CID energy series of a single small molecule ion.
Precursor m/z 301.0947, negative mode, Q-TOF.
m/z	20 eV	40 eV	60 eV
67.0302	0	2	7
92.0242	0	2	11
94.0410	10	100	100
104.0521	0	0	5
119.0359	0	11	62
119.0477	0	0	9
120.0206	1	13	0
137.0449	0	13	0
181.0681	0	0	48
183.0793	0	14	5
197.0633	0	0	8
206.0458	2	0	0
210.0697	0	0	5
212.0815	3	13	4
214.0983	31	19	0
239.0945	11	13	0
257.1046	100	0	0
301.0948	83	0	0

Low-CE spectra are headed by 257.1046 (C13H13N4O2-); high-CE spectra are headed by 94.0410 (C4H4N3-).
- How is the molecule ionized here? [M-H]-
- Formula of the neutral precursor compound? C14H14N4O4
- Enter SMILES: COCc1cc(NC(=O)c2nccnc2N)cc(C(=O)O)c1
